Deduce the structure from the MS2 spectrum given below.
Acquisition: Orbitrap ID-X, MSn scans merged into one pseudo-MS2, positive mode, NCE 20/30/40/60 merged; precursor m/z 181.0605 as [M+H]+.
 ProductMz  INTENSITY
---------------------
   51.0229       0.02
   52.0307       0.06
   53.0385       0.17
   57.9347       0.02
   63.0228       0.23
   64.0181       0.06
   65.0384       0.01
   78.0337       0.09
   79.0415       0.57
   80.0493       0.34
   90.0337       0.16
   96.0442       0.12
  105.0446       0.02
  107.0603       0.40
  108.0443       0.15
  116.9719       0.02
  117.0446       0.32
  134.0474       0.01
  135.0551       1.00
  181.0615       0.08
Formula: C8H8N2O3. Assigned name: Nicotinuric acid. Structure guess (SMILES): O=C(NCC(=O)O)c1cccnc1.
